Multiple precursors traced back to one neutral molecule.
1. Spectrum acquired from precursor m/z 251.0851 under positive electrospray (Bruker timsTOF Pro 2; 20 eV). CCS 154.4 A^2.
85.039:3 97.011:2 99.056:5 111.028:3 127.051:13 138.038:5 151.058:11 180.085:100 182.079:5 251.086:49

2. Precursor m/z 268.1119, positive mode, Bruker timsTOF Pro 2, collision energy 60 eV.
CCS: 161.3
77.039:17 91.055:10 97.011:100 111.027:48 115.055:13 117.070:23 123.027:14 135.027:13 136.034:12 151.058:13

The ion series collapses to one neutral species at 267.1044 from 251.0851 as [M+H-NH3]+; 267.1046 from 268.1119 as [M+H]+.
- Formula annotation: C12H17N3O2S
- Label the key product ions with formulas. from the [M+H-NH3]+ precursor, 180.085 C10H14NS+, 151.058 C9H11S+, 138.038 C7H8NS+, 127.051 C5H7N2O2+, 99.056 C4H7N2O+
- Output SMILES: O=C(N)NC(=O)CN1CC(c2ccsc2)CC1C
